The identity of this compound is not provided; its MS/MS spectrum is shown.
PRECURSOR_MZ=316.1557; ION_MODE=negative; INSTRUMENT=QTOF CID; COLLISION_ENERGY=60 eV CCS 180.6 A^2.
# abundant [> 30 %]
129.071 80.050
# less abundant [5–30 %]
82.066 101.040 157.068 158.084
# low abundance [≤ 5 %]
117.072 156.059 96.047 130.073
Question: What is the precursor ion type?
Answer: [M-H]-
Question: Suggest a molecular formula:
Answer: C18H23NO4
Question: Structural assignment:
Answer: COCC1(C(=O)O)CCCN1C(=O)CCC=Cc1ccccc1
